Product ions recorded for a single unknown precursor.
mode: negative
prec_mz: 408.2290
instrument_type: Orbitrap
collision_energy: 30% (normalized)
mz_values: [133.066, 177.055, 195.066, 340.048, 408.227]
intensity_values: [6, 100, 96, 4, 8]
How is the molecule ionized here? [M-H]-
Neutral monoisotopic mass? 409.2365
Elemental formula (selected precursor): C24H30N3O3-
Can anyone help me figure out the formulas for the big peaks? 177.055 C10H9O3-, 133.066 C9H9O-
What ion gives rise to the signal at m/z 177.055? C10H9O3-
Loss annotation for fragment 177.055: C14H21N3
Which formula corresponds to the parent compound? C24H31N3O3
Total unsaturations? 11
Molecule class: Benzene and substituted derivatives / Benzoic acids and derivatives
Can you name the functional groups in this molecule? amide, phenol, tertiary amine, benzene ring, piperazine
What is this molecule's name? Onalespib
Proposed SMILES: CC(C)c1cc(C(=O)N2Cc3ccc(CN4CCN(C)CC4)cc3C2)c(O)cc1O
